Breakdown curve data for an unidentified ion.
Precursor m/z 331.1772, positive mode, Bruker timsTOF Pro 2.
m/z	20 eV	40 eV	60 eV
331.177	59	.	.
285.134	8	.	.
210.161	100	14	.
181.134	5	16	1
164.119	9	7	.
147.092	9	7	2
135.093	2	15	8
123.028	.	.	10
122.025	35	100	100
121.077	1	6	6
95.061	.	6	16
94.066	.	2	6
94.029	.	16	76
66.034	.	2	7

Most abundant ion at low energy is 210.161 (C11H20N3O+); at high energy it is 122.025 (C6H4NO2+).
1. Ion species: [M+H]+
2. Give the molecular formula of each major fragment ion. 210.161 C11H20N3O+, 181.134 C10H17N2O+, 135.093 C8H11N2+, 122.025 C6H4NO2+, 95.061 C5H7N2+, 94.029 C5H4NO+
3. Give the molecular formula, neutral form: C17H22N4O3
4. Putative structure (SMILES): O(CC)CC1CN(C(=O)c2ccc(O)nc2)CC1c1cnn(C)c1
